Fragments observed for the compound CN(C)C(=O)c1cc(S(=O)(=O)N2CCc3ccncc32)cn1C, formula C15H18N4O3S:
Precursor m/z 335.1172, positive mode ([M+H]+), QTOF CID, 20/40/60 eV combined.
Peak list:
92.050 = 0.07 C6H6N+, 93.058 = 0.81 C6H7N+, 107.037 = 0.07, 119.061 = 0.42 C7H7N2+, 120.068 = 0.29 C7H8N2+, 124.040 = 0.03, 172.007 = 0.05 C6H6NO3S+, 290.060 = 0.18 C13H12N3O3S+, 335.118 = 1.00 C15H19N4O3S+
